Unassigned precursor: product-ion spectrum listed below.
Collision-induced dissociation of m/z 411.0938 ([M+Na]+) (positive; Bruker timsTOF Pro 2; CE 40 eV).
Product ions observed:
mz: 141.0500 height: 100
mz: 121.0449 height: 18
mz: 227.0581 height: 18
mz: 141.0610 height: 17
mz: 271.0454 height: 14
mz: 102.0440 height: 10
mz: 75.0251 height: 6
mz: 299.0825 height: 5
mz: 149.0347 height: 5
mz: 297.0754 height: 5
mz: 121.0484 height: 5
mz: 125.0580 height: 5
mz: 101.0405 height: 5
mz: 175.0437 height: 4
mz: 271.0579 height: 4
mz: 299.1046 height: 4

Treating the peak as [M+Na]+ leaves a neutral of 411.0938 - 22.9892 = 388.1046 Da.
Taking C20H15F3N2O3 from the 166 candidates at 10 ppm (+2.8 ppm error, RDBE 13).
Can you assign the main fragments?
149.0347 C7H5N2O2+, loss of C13H10F3NaO
141.0500 C8H7F2+, loss of C12H8FN2NaO3
121.0449 C8H6F+, loss of C12H9F2N2NaO3
Observed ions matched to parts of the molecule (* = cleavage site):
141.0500 *C(C)c1c(F)cccc1F
Taken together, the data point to 1-(2,6-difluorophenyl)ethyl 1-(2-fluorophenyl)-6-methyl-4-oxo-1,4-dihydropyridazine-3-carboxylate (C20H15F3N2O3; Cc1cc(=O)c(C(=O)OC(C)c2c(F)cccc2F)nn1-c1ccccc1F).
